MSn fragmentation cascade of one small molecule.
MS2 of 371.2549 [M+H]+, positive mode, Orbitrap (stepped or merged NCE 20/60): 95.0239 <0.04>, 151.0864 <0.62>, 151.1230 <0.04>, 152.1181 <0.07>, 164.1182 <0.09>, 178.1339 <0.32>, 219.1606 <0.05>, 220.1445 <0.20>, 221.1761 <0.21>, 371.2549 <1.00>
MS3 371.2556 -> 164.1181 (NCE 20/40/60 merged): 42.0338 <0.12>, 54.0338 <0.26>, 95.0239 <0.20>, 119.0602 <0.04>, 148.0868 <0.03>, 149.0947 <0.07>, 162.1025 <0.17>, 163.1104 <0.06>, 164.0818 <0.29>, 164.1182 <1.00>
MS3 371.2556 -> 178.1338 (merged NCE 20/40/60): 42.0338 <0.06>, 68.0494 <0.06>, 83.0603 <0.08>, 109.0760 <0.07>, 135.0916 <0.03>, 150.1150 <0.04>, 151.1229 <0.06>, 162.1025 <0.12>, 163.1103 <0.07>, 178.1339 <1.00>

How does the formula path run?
C20H31N6O+ -(C11H17N3O)-> C9H14N3+
C20H31N6O+ -(C10H15N3O)-> C10H16N3+
Question: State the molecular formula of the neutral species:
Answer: C20H30N6O
Question: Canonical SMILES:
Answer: Cc1cc(N2CCN(C(=O)c3cn[nH]c3C(C)(C)C)CC2)nc(C(C)C)n1
